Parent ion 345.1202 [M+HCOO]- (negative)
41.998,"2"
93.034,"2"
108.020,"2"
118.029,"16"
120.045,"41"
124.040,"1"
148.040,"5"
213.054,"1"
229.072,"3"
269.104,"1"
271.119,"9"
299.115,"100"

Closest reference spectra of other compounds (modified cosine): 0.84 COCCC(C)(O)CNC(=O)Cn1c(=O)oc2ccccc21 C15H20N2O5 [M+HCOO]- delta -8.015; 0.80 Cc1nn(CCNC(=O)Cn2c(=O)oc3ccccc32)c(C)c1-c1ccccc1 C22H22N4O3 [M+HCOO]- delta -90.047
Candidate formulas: C15H16N4O3 (-0.8 ppm), C14H24Cl2F2 (-1.1 ppm), C10H16F4N4O2 (+3.5 ppm); 19 CHNOPSFCl formulas within 5 ppm
Write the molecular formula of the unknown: C15H16N4O3
Report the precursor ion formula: C16H17N4O5-
Determine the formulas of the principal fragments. 299.115 C15H15N4O3-; 120.045 C7H6NO-; 118.029 C7H4NO-
Substructure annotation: amide; lactam; benzene ring; pyrazole
Can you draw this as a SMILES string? CC(C)n1cc(NC(=O)c2ccc3c(c2)NC(=O)CO3)cn1
Instrument: Orbitrap ID-X
CE: NCE 15/20/60 merged
